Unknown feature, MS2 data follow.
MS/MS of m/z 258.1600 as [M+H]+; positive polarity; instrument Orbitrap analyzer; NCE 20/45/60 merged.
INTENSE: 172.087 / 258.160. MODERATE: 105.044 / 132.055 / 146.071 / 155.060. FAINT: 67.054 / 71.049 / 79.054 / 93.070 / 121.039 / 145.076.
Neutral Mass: 257.1528
Formula: C15H19N3O
Smiles: N#Cc1cccnc1N1CCCC1C1CCCOC1
